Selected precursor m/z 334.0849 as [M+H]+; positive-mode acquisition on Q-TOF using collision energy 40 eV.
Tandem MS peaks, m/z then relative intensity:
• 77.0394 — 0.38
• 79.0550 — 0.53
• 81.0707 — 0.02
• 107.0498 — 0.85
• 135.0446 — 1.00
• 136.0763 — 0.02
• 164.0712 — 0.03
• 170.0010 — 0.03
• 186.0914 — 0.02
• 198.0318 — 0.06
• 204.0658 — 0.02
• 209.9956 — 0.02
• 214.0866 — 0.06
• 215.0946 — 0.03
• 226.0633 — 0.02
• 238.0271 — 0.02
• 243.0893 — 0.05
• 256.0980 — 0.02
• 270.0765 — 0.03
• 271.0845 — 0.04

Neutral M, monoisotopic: 333.0768. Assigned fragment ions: 271.0845 C15H13NO4+, 243.0893 C14H13NO3+, 214.0866 C13H12NO2+, 198.0318 C9H9ClNO2+, 135.0446 C8H7O2+, 107.0498 C7H7O+, 79.0550 C6H7+, 77.0394 C6H5+. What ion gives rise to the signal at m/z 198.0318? C9H9ClNO2+. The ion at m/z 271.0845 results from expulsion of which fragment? C2H4Cl. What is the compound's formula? C17H16ClNO4. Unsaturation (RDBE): 10. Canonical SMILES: O=C(Nc1cc2c(cc1Cl)OCCCO2)c1ccoc1C1CC1.
